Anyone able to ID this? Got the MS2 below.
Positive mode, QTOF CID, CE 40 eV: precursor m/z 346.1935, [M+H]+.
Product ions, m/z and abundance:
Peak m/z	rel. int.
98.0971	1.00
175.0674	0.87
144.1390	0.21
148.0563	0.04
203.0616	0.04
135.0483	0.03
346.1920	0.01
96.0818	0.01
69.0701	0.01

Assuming [M+H]+, subtracting the adduct gives 346.1935 - 1.0073 = 345.1862 Da for the neutral.
39 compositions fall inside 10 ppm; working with C19H24FN3O2 (+2.8 ppm; RDBE 9).
Assigned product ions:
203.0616 C11H8FN2O+, loss of C8H17NO
175.0674 C10H8FN2+, loss of C9H17NO2
144.1390 C8H18NO+, loss of C11H7FN2O
98.0971 C6H12N+, loss of C13H13FN2O2
Pieces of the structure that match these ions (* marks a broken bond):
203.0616 *C(=O)Cc1ccn(-c2ccc(F)cc2)n1
175.0674 *Cc1ccn(-c2ccc(F)cc2)n1
144.1390 *N1CCC(COCC)CC1
98.0971 *CC1CCN(*)CC1
The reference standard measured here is 1-[4-(ethoxymethyl)piperidin-1-yl]-2-[1-(4-fluorophenyl)-1H-pyrazol-3-yl]ethan-1-one, C19H24FN3O2, CCOCC1CCN(C(=O)Cc2ccn(-c3ccc(F)cc3)n2)CC1.
